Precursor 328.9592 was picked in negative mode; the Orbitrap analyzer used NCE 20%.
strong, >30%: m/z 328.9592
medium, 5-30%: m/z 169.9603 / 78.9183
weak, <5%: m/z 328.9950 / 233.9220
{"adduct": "[M-H]-", "formula": "C11H11BrN2O3S", "smiles": "Cc1noc(C)c1S(=O)(=O)Nc1ccc(Br)cc1", "name": "N-(4-Bromophenyl)-3,5-dimethyl-4-isoxazolesulfonamide"}
